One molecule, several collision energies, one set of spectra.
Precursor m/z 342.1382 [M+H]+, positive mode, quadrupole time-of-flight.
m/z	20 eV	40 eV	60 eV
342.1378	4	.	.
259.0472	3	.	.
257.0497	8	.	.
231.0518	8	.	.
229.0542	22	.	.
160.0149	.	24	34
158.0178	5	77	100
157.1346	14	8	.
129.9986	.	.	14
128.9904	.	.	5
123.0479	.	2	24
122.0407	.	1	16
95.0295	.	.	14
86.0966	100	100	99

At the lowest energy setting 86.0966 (C5H12N+) is the base peak; at the highest, 158.0178 (C7H6ClFN+) is.
Q: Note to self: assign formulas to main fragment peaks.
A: 229.0542 C10H11ClFN2O+; 158.0178 C7H6ClFN+; 157.1346 C8H17N2O+; 129.9986 C6H4ClF+; 123.0479 C7H6FN+; 122.0407 C7H5FN+; 95.0295 C6H4F+; 86.0966 C5H12N+
Q: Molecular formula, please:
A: C16H21ClFN3O2
Q: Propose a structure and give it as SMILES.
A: O=C(C(C)NC(=O)CNc1ccc(Cl)c(F)c1)N1CCCCC1
